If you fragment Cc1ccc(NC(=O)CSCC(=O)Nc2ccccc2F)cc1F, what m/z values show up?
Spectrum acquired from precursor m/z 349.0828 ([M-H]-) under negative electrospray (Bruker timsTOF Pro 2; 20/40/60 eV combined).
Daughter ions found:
> 30 %: [315.096; 196.024 [C9H7FNOS-]; 176.018 [C9H6NOS-]; 163.044; 162.036; 124.058; 110.041 [C6H5FN-]]
5–30 %: [349.083 [C17H15F2N2O2S-]; 295.090 [C17H15N2OS-]; 182.008 [C8H5FNOS-]; 168.029 [C8H7FNS-]; 154.013 [C7H5FNS-]; 149.028 [C8H4FNO-]; 118.030 [C7H4NO-]]
